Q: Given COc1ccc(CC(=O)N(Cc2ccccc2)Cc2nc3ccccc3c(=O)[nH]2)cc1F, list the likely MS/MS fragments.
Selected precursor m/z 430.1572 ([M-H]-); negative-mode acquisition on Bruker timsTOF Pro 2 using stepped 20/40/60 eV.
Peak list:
ms2 <- data.frame(x = c(145.0413, 158.0487, 159.0565, 264.1148, 430.1590),
  relInt = c(3, 2, 54, 100, 9),
  assignment = c(NA, "C9H6N2O-", "C9H7N2O-", "C16H14N3O-", "C25H21FN3O3-"))
CCS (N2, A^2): 205.5
